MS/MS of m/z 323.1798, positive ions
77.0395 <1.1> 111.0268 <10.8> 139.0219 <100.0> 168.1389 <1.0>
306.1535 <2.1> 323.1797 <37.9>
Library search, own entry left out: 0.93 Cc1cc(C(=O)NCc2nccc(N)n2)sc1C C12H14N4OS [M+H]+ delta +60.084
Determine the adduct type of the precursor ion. [M+H]+
Formula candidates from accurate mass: C15H31O3PS (-2.0 ppm), C16H31ClO2S (-2.5 ppm), C17H26N2O2S (+3.2 ppm), C9H23ClN10O (-6.1 ppm), C19H27ClO2 (+8.0 ppm); 28 CHNOPSFCl formulas within 10 ppm
Which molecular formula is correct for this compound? C17H26N2O2S
What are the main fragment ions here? 139.0219 C7H7OS+; 111.0268 C6H7S+
Deduced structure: Cc1scc(C(=O)N2CCC(C3CC(N)CCO3)CC2)c1C
Which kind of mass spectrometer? Bruker timsTOF Pro 2
Energy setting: 20/40/60 eV combined
Collision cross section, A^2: 181.2
